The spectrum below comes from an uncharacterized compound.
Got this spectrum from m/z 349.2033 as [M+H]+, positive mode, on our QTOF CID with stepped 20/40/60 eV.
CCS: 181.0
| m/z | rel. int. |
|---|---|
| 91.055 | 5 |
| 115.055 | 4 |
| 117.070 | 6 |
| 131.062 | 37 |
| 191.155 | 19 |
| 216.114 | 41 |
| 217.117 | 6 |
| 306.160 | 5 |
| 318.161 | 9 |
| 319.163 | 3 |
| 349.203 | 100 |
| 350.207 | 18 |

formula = C21H24N4O
smiles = CN1CCN(C(=O)Cc2ccc3cn[nH]c3c2)CC1Cc1ccccc1
